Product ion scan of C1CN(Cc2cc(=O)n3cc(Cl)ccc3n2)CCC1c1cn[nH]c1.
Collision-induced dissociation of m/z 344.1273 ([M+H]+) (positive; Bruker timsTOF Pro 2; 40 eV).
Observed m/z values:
strong (>30%): 193.017 [C9H6ClN2O+] 165.022 [C8H6ClN2+]
medium (5-30%): 167.038 [C8H8ClN2+] 164.119 206.049 [C10H9ClN3+] 195.033 [C9H8ClN2O+] 179.037 326.118 [C17H17ClN5+]
weak (<5%): 121.077 152.119 [C8H14N3+] 181.016 [C8H6ClN2O+] 188.120
